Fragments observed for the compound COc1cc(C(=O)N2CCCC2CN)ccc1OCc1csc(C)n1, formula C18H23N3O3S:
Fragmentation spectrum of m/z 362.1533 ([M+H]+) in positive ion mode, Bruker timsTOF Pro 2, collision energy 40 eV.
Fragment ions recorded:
70.995 37
84.081 35 C5H10N+
112.022 999 C5H6NS+
151.040 24 C8H7O3+
163.041 24
219.035 40 C11H9NO2S+
234.059 34 C12H12NO2S+
247.031 66
262.054 198 C13H12NO3S+
